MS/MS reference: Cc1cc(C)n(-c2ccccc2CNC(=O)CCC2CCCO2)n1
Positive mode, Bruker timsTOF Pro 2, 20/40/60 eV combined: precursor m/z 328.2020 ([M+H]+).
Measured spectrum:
# Intense, 30-100%
185.108 [C12H13N2+] 328.203 [C19H26N3O2+]
# Moderate, 5-30%
81.070 [C6H9+] 85.028 [C4H5O2+] 117.065 127.076 [C7H11O2+] 143.074 [C10H9N+] 144.081 [C10H10N+] 167.074 [C12H9N+] 168.081 [C12H10N+] 169.078 [C11H9N2+] 170.084 [C11H10N2+] 202.135 [C12H16N3+]
# Faint, 0-5%
79.054 [C6H7+] 115.055 175.076 [C11H11O2+]
Collision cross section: 178.5
